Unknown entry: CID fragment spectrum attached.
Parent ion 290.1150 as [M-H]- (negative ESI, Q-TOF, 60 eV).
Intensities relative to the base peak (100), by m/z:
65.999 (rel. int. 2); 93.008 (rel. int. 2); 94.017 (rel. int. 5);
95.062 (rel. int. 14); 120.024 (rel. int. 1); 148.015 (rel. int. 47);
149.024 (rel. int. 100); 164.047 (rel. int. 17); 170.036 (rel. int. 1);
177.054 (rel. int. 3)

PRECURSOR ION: C14H16N3O4-
FORMULA: C14H17N3O4
RDBE: 8
SMILES: C(=O)(c1cnn(CC)c1)N(C)Cc1cc(C(=O)O)c(C)o1
NAME: 5-{[1-(1-ethyl-1H-pyrazol-4-yl)-N-methylformamido]methyl}-2-methylfuran-3-carboxylic acid
